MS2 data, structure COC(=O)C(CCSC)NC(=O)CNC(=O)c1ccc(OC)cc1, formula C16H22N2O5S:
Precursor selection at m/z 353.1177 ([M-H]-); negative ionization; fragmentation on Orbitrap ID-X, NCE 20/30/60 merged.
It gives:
strong (>30%): 41.9979 [CNO-] 46.9955 [CH3S-] 150.0548 [C8H8NO2-] 277.0997 [C14H17N2O2S-]
medium (5-30%): 102.0340 [C7H4N-] 158.0268 [C6H8NO2S-] 170.0268 [C7H8NO2S-] 229.0965 [C13H13N2O2-] 321.0892 [C15H17N2O4S-] 353.1157 [C16H21N2O5S-]
weak (<5%): 132.0443 [C8H6NO-] 273.0860 [C14H13N2O4-] 278.0836 [C14H16NO3S-]
